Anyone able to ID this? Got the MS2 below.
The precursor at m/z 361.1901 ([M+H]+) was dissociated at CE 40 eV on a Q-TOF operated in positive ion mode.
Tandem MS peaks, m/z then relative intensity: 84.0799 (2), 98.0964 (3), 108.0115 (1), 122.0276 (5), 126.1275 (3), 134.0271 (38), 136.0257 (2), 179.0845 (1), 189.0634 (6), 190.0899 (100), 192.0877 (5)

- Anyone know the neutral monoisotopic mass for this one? 360.1831
- Parent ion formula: C15H29N4O4S+
- Fragment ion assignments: 190.0899 C8H16NO2S+; 134.0271 C4H8NO2S+; 122.0276 C3H8NO2S+
- From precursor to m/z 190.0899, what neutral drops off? C7H13N3O2
- Formula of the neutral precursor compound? C15H28N4O4S
- Which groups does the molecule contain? amide, sulfonamide, urea, piperidine
- SMILES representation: CCCCC(C(=O)N1CCC(NC(N)=O)CC1)N1CCCS1(=O)=O
